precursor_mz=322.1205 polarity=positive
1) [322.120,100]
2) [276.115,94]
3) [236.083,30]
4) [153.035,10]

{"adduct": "[M+H]+", "neutral_mass": "321.1125", "candidate_formulas": "C15H22ClF2NS (+0.8 ppm), C15H16FN3O4 (+2.3 ppm), C15H19N3O3S (-4.6 ppm), C11H22ClF2NO5 (-7.0 ppm), C10H19N5O5S (+7.9 ppm); 53 CHNOPSFCl formulas within 10 ppm", "formula": "C15H16FN3O4", "smiles": "COc1ccc(C(=O)Nc2cnn(C(C)(C)C(=O)O)c2)c(F)c1", "instrument": "Bruker timsTOF Pro 2", "collision_energy": "20 eV", "ccs": "177.4"}
